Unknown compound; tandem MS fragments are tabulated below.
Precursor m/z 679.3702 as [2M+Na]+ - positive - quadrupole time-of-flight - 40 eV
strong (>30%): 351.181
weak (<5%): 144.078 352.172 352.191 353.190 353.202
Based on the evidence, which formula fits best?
C18H24N4O2
Assigned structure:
CC(NC(=O)NC1CCCOC1c1cnn(C)c1)c1ccccc1
